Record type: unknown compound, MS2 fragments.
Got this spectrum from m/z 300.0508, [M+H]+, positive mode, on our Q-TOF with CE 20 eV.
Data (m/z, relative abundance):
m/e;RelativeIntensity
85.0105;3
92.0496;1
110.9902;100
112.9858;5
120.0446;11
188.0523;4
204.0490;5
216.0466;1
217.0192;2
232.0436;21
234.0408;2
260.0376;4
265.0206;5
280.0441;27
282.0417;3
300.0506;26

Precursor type [M+H]+; M(neutral) = 300.0508 - 1.0073 = 299.0435 Da.
How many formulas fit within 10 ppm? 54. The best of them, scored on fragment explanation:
C13H11F2NO3S +2.5 ppm, 98%
C8H12ClF2N5OS +5.4 ppm, 99%
C7H12F2N5O2PS +6.0 ppm, 96%
Candidate C13H11F2NO3S preferred (+2.5 ppm, RDBE 8); candidates such as C8H12ClF2N5OS achieve the same coverage only with more heteroatom kinds.
Going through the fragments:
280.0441 C13H11FNO3S+, loss of hydrogen fluoride (FH)
265.0206 C12H8FNO3S+, loss of CH4F
260.0376 C13H10NO3S+, loss of F2H2
188.0523 C8H8F2NO2+, loss of C5H4OS
120.0446 C7H6NO+, loss of C6H6F2O2S
110.9902 C5H3OS+, loss of C8H9F2NO2
85.0105 C4H5S+, loss of C9H7F2NO3
Fragment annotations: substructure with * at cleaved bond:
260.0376 *C(*)Oc1cc(NC(=O)c2ccsc2)ccc1OC
188.0523 *Nc1ccc(OC)c(OC(F)F)c1
120.0446 *Nc1ccc(OC)c(*)c1
110.9902 *C(=O)c1ccsc1
The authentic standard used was N-[3-(difluoromethoxy)-4-methoxyphenyl]thiophene-3-carboxamide, C13H11F2NO3S, SMILES COc1ccc(NC(=O)c2ccsc2)cc1OC(F)F.
